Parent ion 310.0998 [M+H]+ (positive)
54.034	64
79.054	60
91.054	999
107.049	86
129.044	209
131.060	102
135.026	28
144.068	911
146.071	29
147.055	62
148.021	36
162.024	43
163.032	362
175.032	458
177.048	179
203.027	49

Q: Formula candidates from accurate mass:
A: C14H13F2N3O3 (+0.1 ppm), C12H15F4N3S (+0.8 ppm), C17H15N3OS (-3.4 ppm), C11H14F3N3O4 (-3.6 ppm); 24 CHNOPSFCl formulas within 5 ppm
Q: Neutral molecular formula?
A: C17H15N3OS
Q: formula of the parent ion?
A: C17H16N3OS+
Q: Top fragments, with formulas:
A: 177.048 C9H9N2S+, 175.032 C9H7N2S+, 163.032 C8H7N2S+, 131.060 C8H7N2+, 129.044 C8H5N2+, 91.054 C7H7+, 79.054 C6H7+, 54.034 C3H4N+
Q: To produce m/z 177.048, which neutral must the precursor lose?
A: C8H7NO
Q: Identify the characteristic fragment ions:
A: 91.054 = benzyl/tropylium
Q: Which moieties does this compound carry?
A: amide; thioether; benzene ring; pyrimidine
Q: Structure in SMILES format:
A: O=C(CSc1ncnc2ccccc12)NCc1ccccc1
Q: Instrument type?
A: Orbitrap ID-X
Q: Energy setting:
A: NCE 60
